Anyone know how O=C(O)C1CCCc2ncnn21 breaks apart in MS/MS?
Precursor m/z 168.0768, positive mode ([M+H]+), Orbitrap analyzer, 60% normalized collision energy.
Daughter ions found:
BEGIN PEAKS
53.038: 0.110 C4H5+,
83.047: 0.164 C3H5N3+,
95.060: 0.118 C5H7N2+,
96.044: 0.178,
96.055: 0.265 C4H6N3+,
120.055: 0.098 C6H6N3+,
122.071: 1.000 C6H8N3+,
123.079: 0.144 C6H9N3+
END PEAKS
